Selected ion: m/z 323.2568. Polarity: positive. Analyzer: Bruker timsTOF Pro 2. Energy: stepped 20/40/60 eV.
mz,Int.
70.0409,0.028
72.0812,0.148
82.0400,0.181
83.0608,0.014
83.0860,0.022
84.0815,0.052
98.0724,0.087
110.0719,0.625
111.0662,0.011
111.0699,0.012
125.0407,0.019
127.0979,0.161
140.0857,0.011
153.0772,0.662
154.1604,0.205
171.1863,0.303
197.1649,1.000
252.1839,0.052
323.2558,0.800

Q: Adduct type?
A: [M+H]+
Q: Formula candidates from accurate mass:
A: C13H31FN6O2 (+0.8 ppm), C18H36F2S (-3.3 ppm), C16H30N6O (+4.4 ppm), C13H34N6OS (-6.1 ppm), C17H35FO4 (-7.5 ppm); 11 CHNOPSFCl formulas within 10 ppm
Q: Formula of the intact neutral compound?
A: C16H30N6O
Q: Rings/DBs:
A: 5
Q: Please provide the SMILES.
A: C(NC(=O)NCc1nncn1CC)C(CC(C)C)N1CCCC1
